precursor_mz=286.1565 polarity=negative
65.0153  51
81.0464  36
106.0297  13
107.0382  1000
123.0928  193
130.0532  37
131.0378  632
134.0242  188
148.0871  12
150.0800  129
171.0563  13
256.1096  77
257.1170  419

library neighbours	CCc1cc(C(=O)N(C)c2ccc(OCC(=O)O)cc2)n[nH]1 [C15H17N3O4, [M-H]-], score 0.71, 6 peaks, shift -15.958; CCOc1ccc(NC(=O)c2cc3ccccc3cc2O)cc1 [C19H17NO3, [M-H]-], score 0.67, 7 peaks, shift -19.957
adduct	[M-H]-
formula	C16H21N3O2
fragments	257.1170 C14H15N3O2-, 134.0242 C7H4NO2-, 131.0378 C8H5NO-, 123.0928 C7H11N2-, 107.0382 C6H5NO-
name	N-(4-ethoxyphenyl)-3-(2-methylpropyl)-1H-pyrazole-5-carboxamide
smiles	CCOc1ccc(NC(=O)c2cc(CC(C)C)n[nH]2)cc1
instrument	Bruker timsTOF Pro 2
collision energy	40 eV
ccs	180.9
